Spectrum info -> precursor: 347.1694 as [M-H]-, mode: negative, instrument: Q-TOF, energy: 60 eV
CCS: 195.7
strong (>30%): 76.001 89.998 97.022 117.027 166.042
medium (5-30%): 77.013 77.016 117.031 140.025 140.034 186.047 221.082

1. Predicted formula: C18H22F2N4O
2. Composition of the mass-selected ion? C18H21F2N4O-
3. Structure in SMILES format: Cc1ccccc1CN1CCC(NC(=O)c2cc(C(F)F)[nH]n2)CC1
